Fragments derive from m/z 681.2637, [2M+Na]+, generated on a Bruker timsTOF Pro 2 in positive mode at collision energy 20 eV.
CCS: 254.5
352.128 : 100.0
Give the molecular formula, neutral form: C17H19N3O4. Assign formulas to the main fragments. 352.128 C17H19N3NaO4+.
